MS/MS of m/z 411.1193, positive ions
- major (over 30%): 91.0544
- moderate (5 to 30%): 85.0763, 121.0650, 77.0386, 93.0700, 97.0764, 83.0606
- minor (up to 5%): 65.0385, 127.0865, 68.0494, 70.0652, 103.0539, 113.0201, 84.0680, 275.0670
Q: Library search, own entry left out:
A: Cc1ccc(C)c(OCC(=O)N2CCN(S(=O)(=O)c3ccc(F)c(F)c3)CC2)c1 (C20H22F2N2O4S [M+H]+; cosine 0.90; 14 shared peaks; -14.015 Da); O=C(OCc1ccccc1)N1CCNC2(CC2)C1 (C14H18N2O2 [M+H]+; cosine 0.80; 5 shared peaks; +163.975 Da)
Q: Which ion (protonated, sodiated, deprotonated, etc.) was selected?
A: [M+H]+
Q: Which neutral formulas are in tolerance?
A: C18H19FN2O8 (-1.3 ppm), C19H20F2N2O4S (+2.0 ppm), C15H25ClFN4O2PS (+2.9 ppm), C10H19F5N8S2 (+6.3 ppm); 218 CHNOPSFCl formulas within 10 ppm
Q: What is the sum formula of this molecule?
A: C19H20F2N2O4S
Q: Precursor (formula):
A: C19H21F2N2O4S+
Q: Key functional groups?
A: amide; sulfonamide; benzene ring; piperazine; aryl fluoride
Q: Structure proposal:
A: Cc1cccc(OCC(=O)N2CCN(S(=O)(=O)c3ccc(F)c(F)c3)CC2)c1
Q: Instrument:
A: Bruker timsTOF Pro 2
Q: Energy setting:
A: 60 eV
Q: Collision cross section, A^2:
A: 196.6
